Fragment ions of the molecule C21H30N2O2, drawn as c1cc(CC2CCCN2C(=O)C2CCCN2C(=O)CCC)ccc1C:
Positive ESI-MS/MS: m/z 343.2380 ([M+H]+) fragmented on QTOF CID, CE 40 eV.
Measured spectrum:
large (>30%): m/z 70.0669 [C4H8N+] 140.1079 [C8H14NO+] 176.1442 [C12H18N+]
medium (5-30%): m/z 105.0710 [C8H9+] 168.1034 [C9H14NO2+]
small (<5%): m/z 159.1182 [C12H15+]
